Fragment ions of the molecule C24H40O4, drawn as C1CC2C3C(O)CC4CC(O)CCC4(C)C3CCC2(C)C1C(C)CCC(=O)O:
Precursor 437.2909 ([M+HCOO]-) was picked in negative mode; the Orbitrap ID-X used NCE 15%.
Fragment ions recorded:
| Ion m/z | Int. | Ion |
| :--- | :--- | :--- |
| 391.2836 | 100 | C24H39O4- |
| 437.2887 | 8 |  |
| 44.9977 | 6 | CHO2- |
